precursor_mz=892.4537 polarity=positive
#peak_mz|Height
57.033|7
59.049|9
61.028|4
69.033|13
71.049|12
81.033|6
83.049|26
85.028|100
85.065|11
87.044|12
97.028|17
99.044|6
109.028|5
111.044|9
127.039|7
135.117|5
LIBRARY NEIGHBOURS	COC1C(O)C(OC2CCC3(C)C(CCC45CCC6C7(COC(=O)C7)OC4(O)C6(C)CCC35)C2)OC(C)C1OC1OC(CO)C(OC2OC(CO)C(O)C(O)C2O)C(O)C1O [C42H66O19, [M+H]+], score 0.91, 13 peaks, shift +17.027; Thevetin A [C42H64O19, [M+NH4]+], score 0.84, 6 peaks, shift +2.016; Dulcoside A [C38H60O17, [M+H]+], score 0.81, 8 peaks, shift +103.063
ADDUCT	[M+NH4]+
FORMULA	C42H66O19
CLASS	Steroid lactones
GROUPS	lactone, alcohol, methoxy, glycoside, steroid-type tetracycle
SMILES	COC1C(O)C(OC2CCC3(C)C(CCC4C3CCC35COC6(COC(=O)C6)C3CCC45O)C2)OC(C)C1OC1OC(CO)C(OC2OC(CO)C(O)C(O)C2O)C(O)C1O
INSTRUMENT	Orbitrap ID-X
COLLISION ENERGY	NCE 60
